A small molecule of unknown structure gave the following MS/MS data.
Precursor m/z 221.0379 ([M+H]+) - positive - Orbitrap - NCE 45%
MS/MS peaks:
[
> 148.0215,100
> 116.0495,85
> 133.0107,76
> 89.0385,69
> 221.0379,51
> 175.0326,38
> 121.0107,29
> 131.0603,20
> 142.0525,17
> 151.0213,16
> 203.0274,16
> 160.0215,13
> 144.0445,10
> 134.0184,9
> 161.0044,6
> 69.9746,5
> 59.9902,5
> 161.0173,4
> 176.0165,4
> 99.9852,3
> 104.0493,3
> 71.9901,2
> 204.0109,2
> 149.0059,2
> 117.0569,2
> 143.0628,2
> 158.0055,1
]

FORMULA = C10H8N2O2S
SMILES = Nc1nc(C(=O)O)c(-c2ccccc2)s1
